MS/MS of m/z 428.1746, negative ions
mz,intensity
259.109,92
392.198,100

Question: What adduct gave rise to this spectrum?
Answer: [M+Cl]-
Question: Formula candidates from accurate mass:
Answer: C23H27N3O3 (-0.1 ppm), C18H28ClN7O (+2.1 ppm), C18H30F3N3OS (-2.5 ppm), C16H24FN9O2 (+3.8 ppm); 31 CHNOPSFCl formulas within 5 ppm
Question: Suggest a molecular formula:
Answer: C23H27N3O3
Question: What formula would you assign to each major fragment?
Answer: 392.198 C23H26N3O3-, 259.109 C14H15N2O3-
Question: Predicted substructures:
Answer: amide; lactam; benzene ring
Question: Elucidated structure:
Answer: CCc1ccccc1N1CC(C(=O)Nc2ccc(CC(=O)N(C)C)cc2)CC1=O
Question: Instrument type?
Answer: Orbitrap ID-X
Question: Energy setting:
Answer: 20% (normalized)
